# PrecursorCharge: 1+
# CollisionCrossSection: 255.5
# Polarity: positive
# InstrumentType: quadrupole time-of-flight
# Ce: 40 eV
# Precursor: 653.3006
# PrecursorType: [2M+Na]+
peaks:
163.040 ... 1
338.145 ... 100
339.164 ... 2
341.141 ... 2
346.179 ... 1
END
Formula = C15H20F3N3O
Precursor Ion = C30H40F6N6NaO2+
Fragments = 338.145 C15H20F3N3NaO+
